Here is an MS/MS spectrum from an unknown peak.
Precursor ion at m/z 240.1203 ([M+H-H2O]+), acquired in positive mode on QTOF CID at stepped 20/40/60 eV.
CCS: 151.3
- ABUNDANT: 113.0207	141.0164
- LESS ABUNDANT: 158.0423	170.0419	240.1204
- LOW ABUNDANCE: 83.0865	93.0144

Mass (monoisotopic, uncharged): 257.1227. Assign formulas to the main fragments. 170.0419 C8H6F2NO+, 158.0423 C7H6F2NO+, 141.0164 C7H3F2O+, 113.0207 C6H3F2+, 83.0865 C6H11+. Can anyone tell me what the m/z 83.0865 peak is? C6H11+. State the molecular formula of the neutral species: C13H17F2NO2. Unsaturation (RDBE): 5. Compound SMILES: CC(C)C(C)(O)CNC(=O)c1ccc(F)c(F)c1.
